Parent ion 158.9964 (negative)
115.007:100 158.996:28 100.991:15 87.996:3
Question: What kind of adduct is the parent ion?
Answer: [M-H]-
Question: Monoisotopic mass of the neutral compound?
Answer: 160.0040
Question: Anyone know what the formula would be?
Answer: C5H5ClN2O2
Question: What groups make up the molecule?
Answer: carboxylic acid, pyrazole, aryl chloride
Question: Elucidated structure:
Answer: O=C(O)Cn1cc(Cl)cn1
Question: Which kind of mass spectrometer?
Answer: Orbitrap ID-X
Question: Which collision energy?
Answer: 20% (normalized)
